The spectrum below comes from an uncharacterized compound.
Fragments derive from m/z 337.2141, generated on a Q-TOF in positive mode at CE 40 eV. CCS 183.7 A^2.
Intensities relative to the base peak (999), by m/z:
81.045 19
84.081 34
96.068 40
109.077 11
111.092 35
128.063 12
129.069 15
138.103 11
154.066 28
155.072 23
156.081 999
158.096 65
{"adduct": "[M+H]+", "formula": "C19H24N6", "smiles": "Cc1cc(CN2CC(N(C)C)C(n3ccnn3)C2)cc2cccnc12", "name": "(3R,4S)-N,N-dimethyl-1-[(8-methylquinolin-6-yl)methyl]-4-(1H-1,2,3-triazol-1-yl)pyrrolidin-3-amine"}
